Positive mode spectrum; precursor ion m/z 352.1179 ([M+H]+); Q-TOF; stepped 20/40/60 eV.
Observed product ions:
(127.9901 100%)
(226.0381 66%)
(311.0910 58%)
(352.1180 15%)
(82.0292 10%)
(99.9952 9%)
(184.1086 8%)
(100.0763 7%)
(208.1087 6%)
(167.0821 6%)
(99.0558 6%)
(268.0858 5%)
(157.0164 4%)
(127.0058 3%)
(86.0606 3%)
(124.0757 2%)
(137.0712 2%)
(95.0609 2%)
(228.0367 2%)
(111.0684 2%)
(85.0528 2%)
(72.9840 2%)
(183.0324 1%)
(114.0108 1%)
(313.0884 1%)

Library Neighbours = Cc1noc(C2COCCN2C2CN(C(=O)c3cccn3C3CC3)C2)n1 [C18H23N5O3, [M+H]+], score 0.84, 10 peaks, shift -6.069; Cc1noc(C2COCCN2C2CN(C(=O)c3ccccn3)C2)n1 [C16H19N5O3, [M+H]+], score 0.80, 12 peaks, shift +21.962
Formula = C15H18ClN5O3
Smiles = Cc1noc(C2COCCN2C2CN(C(=O)c3cc(Cl)c[nH]3)C2)n1
